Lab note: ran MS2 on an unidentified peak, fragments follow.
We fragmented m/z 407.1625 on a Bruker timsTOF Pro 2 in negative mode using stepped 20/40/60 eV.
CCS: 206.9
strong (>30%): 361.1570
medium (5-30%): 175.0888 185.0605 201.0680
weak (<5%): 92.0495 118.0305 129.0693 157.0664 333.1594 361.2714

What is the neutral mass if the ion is [M+HCOO]-? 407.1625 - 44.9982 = 362.1643 Da.
Formula: C22H22N2O3, +3.5 ppm, RDBE 13 (one of 72 candidates at 10 ppm).
Peak-by-peak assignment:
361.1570 C22H21N2O3-, loss of formic acid from the adduct (CH2O2)
201.0680 C11H9N2O2-, loss of C12H14O3
185.0605 C12H9O2-, loss of C11H14N2O3
175.0888 C10H11N2O-, loss of C13H12O4
118.0305 C7H4NO-, loss of C16H19NO4
On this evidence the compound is N-cyclopropyl-3-[2-(6,7-dimethyl-1-benzofuran-3-yl)acetamido]benzamide (C22H22N2O3), SMILES Cc1ccc2c(CC(=O)Nc3cccc(C(=O)NC4CC4)c3)coc2c1C.
